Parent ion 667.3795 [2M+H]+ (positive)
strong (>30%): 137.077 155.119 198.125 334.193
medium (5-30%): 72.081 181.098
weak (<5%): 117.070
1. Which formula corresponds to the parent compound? C18H24FN3O2
2. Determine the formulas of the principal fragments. 155.119 C8H15N2O+, 72.081 C4H10N+
3. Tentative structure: c1c(C(C)NC(=O)NCC2CC(=O)N(C3CC3)C2)ccc(C)c1F
4. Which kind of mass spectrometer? Bruker timsTOF Pro 2
5. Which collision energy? stepped 20/40/60 eV
6. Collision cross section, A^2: 249.9
